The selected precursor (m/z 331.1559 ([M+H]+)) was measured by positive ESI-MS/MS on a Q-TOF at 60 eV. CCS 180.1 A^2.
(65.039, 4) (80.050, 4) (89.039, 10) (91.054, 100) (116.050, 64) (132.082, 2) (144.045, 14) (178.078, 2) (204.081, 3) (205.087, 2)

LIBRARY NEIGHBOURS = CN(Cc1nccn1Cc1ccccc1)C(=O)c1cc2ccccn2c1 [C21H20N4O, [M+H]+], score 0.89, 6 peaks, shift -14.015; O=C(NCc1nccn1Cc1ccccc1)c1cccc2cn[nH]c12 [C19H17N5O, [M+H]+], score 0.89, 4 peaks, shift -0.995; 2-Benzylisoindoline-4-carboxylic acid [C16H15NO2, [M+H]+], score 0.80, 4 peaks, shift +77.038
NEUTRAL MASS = 330.1481
FORMULA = C20H18N4O
FRAGMENTS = 144.045 C9H6NO+, 116.050 C8H6N+, 91.054 C7H7+, 89.039 C7H5+, 80.050 C5H6N+
SMILES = O=C(NCc1nccn1Cc1ccccc1)c1cccc2cc[nH]c12
NAME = N-[(1-benzyl-1H-imidazol-2-yl)methyl]-1H-indole-7-carboxamide
